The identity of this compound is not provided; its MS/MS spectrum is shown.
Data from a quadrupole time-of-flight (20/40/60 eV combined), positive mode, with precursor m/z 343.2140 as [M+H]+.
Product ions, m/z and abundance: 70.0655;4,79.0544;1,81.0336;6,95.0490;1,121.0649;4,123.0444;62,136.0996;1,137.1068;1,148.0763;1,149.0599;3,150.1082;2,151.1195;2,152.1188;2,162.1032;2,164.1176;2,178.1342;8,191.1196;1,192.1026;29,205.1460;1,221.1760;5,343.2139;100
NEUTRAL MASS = 342.2056
FRAGMENTS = 192.1026 C11H14NO2+; 178.1342 C10H16N3+; 123.0444 C7H7O2+
FORMULA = C19H26N4O2
RDBE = 9
NAME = 4-[4-(2,5-dimethylfuran-3-carbonyl)piperazin-1-yl]-6-methyl-2-(propan-2-yl)pyrimidine
SMILES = Cc1cc(N2CCN(C(=O)c3cc(C)oc3C)CC2)nc(C(C)C)n1
